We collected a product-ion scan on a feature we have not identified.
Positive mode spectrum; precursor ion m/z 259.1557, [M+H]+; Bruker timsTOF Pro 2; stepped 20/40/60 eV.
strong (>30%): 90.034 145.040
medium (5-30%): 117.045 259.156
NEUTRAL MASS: 258.1481
PRECURSOR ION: C14H19N4O+
FRAGMENTS: 145.040 C8H5N2O+; 117.045 C7H5N2+
FORMULA: C14H18N4O
RDBE: 8
GROUPS: amide, tertiary amine, benzene ring, piperazine, pyrazole
SMILES: CC1CN(C)CCN1C(=O)c1cccc2cn[nH]c12
